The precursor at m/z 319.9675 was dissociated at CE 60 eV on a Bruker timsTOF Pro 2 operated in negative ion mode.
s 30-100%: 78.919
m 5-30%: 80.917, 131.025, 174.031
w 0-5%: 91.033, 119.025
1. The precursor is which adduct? [M-H]-
2. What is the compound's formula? C12H8BrN3O3
3. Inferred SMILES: O=C(Nc1ccc2[nH]c(=O)[nH]c2c1)c1ccc(Br)o1
